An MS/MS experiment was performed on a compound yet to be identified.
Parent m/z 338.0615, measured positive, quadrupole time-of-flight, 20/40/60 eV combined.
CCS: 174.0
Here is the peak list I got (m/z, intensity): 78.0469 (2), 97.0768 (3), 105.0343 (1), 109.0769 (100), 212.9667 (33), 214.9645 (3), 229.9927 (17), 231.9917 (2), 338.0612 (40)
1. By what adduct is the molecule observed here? [M+H]+
2. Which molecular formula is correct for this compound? C13H16BrN5O
3. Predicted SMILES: Cc1nc(CNC(=O)c2[nH]nc(C3CC3)c2Br)[nH]c1C
